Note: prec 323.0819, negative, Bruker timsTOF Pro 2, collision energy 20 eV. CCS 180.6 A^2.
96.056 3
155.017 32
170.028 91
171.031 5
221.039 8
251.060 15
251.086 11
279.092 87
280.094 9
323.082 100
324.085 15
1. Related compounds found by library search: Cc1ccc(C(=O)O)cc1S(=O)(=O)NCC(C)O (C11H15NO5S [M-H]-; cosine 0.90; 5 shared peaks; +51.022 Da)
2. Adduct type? [M-H]-
3. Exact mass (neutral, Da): 324.0892
4. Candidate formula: C13H16N4O4S
5. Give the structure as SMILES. CCn1cc(CNS(=O)(=O)c2cc(C)cc(C(=O)O)c2)nn1
